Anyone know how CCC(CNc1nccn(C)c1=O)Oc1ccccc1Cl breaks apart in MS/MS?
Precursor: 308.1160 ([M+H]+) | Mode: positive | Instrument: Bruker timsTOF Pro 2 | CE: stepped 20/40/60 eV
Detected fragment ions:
81.045: 3%; 83.061: 8%; 96.056: 7%; 98.071: 8%; 109.040: 4%; 110.072: 3%; 111.056: 19%; 125.059: 10%; 125.072: 3%; 126.067: 59%; 138.067: 72%; 148.063: 3%; 150.067: 10%; 163.087: 4%; 180.114: 100%; 308.116: 37%
Collision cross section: 167.6
